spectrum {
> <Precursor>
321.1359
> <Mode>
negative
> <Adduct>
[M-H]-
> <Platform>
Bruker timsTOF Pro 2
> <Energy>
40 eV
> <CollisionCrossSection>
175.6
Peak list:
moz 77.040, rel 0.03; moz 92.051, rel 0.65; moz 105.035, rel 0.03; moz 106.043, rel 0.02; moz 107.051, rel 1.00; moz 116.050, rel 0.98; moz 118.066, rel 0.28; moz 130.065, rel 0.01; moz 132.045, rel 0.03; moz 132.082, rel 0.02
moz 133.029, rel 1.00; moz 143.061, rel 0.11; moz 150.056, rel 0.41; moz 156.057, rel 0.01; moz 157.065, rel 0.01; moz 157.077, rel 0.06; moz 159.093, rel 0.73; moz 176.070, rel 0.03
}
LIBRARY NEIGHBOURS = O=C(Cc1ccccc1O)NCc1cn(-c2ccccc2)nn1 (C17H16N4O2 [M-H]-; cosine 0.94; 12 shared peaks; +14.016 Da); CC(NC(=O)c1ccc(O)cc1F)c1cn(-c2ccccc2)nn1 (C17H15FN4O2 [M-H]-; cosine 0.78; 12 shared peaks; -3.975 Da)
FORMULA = C18H18N4O2
FRAGMENTS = 150.056 C8H8NO2-; 133.029 C8H5O2-; 118.066 C8H8N-; 116.050 C8H6N-; 107.051 C7H7O-
SMILES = CC(NC(=O)Cc1ccccc1O)c1cn(-c2ccccc2)nn1
